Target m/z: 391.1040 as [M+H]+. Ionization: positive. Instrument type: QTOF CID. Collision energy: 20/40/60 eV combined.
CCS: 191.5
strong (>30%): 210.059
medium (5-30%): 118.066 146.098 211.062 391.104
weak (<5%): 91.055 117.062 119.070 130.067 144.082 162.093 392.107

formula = C18H16F2N4O2S
smiles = O=S1(=O)CCCN1c1ccc(CNc2ncnc3cc(F)c(F)cc23)cc1
name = 2-(4-{[(6,7-difluoroquinazolin-4-yl)amino]methyl}phenyl)-1lambda6,2-thiazolidine-1,1-dione
